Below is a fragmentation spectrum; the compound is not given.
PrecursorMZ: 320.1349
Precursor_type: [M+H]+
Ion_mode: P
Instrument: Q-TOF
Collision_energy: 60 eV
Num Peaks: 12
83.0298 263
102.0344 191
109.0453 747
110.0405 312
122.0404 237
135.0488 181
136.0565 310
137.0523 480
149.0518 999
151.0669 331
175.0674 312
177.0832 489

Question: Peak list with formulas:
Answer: 177.0832 C10H10FN2+, 149.0518 C8H6FN2+, 109.0453 C7H6F+
Question: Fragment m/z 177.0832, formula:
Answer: C10H10FN2+
Question: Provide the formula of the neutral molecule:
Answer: C15H18FN5S
Question: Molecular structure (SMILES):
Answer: CCn1c(CSc2nncn2C(C)C)nc2c(F)cccc21
